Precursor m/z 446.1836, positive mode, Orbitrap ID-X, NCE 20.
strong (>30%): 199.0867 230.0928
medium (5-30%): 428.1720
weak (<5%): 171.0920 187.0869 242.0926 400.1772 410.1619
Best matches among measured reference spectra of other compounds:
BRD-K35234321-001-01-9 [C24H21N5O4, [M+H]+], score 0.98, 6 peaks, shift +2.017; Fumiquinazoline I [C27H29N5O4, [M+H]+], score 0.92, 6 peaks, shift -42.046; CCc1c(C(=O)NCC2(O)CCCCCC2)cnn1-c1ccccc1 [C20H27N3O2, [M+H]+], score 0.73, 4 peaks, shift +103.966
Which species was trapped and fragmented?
[M+H]+
What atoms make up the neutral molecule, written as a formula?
C24H23N5O4
Key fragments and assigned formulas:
428.1720 C24H22N5O3+; 230.0928 C12H12N3O2+; 199.0867 C12H11N2O+
Neutral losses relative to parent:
H2O (water) to 428.1720
Biosynthetic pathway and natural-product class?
Alkaloids > Anthranilic acid alkaloids
functional_groups:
lactam; alcohol; secondary amine; benzene ring; pyrimidine
Compound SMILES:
CC1NC2N(C1=O)c1ccccc1C2(O)CC1C(=O)NC(C)c2nc3ccccc3c(=O)n21
Identity:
Fumiquinazoline a
Where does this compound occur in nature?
Aspergillus fumigatus
